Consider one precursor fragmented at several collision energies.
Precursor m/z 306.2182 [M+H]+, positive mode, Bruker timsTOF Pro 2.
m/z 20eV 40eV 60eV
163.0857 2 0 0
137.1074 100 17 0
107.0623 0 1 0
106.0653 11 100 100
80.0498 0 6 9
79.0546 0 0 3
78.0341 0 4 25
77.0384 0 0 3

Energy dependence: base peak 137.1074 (C8H13N2+) at low CE -> 106.0653 (C7H8N+) at high CE.
1. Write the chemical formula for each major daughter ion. 137.1074 C8H13N2+, 106.0653 C7H8N+, 78.0341 C5H4N+
2. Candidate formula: C17H27N3O2
3. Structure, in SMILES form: c1cccnc1C(C)N(C)C(=O)NC1CC(OCC)C1(C)C
4. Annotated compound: 3-(3-ethoxy-2,2-dimethylcyclobutyl)-1-methyl-1-[1-(pyridin-2-yl)ethyl]urea
